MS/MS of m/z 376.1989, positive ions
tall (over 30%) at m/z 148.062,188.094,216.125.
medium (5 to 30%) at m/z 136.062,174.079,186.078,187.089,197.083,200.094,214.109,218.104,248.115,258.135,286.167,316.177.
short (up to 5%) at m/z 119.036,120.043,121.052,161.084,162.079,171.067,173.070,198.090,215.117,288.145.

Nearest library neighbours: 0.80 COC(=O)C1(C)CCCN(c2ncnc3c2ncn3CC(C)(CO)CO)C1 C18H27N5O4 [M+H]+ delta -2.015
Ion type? [M+H]+
Formulas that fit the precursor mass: C18H25N5O4 (+2.6 ppm), C16H33ClF2NO2P (+2.9 ppm), C15H31F2NO5S (+6.7 ppm), C18H28ClF2N3O (+7.3 ppm), C16H30F4NO2P (-9.1 ppm); 56 CHNOPSFCl formulas within 10 ppm
So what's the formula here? C18H25N5O4
Enter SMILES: COC(=O)C1(C)CCCN(c2ncnc3c2ncn3CC2(CO)COC2)C1
Instrument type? Bruker timsTOF Pro 2
Which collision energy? 60 eV
Collision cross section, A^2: 190.8
